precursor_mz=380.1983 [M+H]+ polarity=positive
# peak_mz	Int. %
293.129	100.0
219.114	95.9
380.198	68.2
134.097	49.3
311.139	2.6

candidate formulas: C20H22FN7 (-2.8 ppm), C22H25F4N (-3.4 ppm), C22H25N3O3 (+3.8 ppm), C13H28F3N3O6 (-5.3 ppm), C16H26N7O2P (+6.5 ppm); 57 CHNOPSFCl formulas within 10 ppm
formula: C22H25N3O3
name: 1-(2-methyl-2,3-dihydro-1H-indol-1-yl)-2-{[3-(morpholine-4-carbonyl)phenyl]amino}ethan-1-one
smiles: CC1Cc2ccccc2N1C(=O)CNc1cccc(C(=O)N2CCOCC2)c1
instrument: Bruker timsTOF Pro 2
collision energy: 20 eV
ccs: 192.5
